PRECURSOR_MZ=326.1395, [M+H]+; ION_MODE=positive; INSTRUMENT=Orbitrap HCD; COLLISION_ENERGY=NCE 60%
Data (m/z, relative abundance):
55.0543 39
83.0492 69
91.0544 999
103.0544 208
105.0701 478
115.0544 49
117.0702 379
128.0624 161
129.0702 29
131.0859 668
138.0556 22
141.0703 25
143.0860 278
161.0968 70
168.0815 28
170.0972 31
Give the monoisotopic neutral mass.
325.1314
Composition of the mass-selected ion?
C19H20NO4+
Interpreted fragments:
161.0968 C11H13O+, 143.0860 C11H11+, 131.0859 C10H11+, 128.0624 C10H8+, 117.0702 C9H9+, 105.0701 C8H9+, 103.0544 C8H7+, 91.0544 C7H7+
Interpret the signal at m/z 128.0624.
C10H8+
Q: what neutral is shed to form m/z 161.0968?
C8H7NO3
What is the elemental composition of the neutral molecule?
C19H19NO4
Sum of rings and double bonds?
11
What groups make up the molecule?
amide; benzene ring
Structure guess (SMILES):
O=C(Nc1ccc2c(c1)OCO2)C1(c2ccccc2)CCOCC1
